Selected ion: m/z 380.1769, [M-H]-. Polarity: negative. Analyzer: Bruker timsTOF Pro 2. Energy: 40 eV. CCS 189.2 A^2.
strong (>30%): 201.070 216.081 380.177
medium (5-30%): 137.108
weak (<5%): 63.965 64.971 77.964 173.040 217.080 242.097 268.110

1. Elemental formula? C17H27N5O3S
2. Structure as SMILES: CCc1nn(C)c(CC)c1S(=O)(=O)NC1CCCOC1c1cnn(C)c1
3. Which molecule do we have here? 3,5-diethyl-1-methyl-N-[(2R,3S)-2-(1-methyl-1H-pyrazol-4-yl)oxan-3-yl]-1H-pyrazole-4-sulfonamide
